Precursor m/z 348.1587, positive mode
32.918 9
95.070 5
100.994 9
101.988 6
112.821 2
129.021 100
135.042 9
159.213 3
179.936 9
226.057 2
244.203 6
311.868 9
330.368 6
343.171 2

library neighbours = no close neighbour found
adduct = [M+H]+
formula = C17H22ClN5O
smiles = CCN1C(=O)CC(CNCc2c(Cl)cnn2C)C1c1cccnc1
name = (4S,5R)-4-({[(4-chloro-1-methyl-1H-pyrazol-5-yl)methyl]amino}methyl)-1-ethyl-5-(pyridin-3-yl)pyrrolidin-2-one
instrument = Bruker timsTOF Pro 2
collision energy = 40 eV
ccs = 199.3
